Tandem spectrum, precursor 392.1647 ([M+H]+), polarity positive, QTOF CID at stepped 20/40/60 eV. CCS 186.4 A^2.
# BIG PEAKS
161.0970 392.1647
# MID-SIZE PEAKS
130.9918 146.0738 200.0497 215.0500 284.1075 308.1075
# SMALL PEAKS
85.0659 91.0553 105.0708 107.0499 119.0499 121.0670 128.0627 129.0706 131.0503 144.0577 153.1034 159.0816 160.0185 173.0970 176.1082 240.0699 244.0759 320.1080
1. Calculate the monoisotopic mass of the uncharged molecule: 391.1566
2. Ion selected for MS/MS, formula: C19H26N3O4S+
3. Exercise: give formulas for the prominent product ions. 308.1075 C14H18N3O3S+; 161.0970 C11H13O+; 130.9918 C3H3N2O2S+
4. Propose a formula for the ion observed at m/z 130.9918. C3H3N2O2S+
5. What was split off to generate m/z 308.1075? C5H8O
6. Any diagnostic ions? 91.0553 = benzyl/tropylium
7. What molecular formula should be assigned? C19H25N3O4S
8. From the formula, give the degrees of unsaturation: 9
9. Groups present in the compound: methoxy, sulfonamide, benzene ring, pyrrolidine, pyrazole
10. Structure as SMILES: COc1cccc(C2CCCN2S(=O)(=O)c2cnn(C3CCOCC3)c2)c1
